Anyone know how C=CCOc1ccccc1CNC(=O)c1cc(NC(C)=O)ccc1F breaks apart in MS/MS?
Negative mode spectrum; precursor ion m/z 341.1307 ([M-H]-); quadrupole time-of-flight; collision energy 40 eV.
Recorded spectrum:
DOMINANT	132.046 [C8H6NO-],120.046 [C7H6NO-],110.041 [C6H5FN-],152.052 [C8H7FNO-],118.030 [C7H4NO-],151.044 [C8H6FNO-],136.020,237.067 [C14H9N2O2-]
INTERMEDIATE	265.061 [C15H9N2O3-],93.035 [C6H5O-],133.065 [C9H9O-],90.035 [C6H4N-]
CCS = 180.1
